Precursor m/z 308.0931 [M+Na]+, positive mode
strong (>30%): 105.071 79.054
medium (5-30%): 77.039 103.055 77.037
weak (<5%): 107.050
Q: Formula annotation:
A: C13H19NO4S
Q: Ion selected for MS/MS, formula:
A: C13H19NNaO4S+
Q: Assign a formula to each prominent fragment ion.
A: 105.071 C8H9+; 103.055 C8H7+; 79.054 C6H7+; 77.039 C6H5+
Q: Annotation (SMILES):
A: CCCN(CC(=O)O)S(=O)(=O)Cc1ccc(C)cc1
Q: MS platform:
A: Bruker timsTOF Pro 2
Q: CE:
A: 60 eV
Q: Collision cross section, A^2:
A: 171.3
